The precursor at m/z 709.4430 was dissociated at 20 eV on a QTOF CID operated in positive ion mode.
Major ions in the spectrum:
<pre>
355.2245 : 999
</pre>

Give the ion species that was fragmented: [2M+H]+. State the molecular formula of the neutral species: C19H26N6O. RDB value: 10.
